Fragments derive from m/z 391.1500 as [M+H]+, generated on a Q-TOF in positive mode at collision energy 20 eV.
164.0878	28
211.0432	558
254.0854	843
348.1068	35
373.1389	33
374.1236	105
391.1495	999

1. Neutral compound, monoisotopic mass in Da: 390.1413
2. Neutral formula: C20H23FN2O3S
3. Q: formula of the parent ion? C20H24FN2O3S+
4. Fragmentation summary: 374.1236 C20H21FNO3S+; 373.1389 C20H22FN2O2S+; 348.1068 C18H19FNO3S+; 254.0854 C12H16NO3S+; 211.0432 C10H11O3S+
5. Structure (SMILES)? Cc1cc(S(C)(=O)=O)cc(C(=O)N2CCNCC2c2cccc(F)c2)c1C
